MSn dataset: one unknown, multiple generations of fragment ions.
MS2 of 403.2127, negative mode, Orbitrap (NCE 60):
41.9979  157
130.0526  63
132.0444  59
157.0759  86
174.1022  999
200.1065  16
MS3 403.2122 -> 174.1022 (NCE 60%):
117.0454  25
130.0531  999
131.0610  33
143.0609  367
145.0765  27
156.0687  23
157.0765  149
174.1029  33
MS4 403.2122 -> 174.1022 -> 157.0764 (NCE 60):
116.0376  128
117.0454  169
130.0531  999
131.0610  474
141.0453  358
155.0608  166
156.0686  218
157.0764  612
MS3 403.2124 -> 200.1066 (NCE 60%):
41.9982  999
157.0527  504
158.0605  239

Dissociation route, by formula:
C24H27N4O2- -(C13H15O2)-> C11H12N4-
{"adduct": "[M-H]-", "formula": "C24H28N4O2", "smiles": "CC(C)CC(C(=O)NCCCc1nc2ccccc2[nH]1)N1Cc2ccccc2C1=O"}
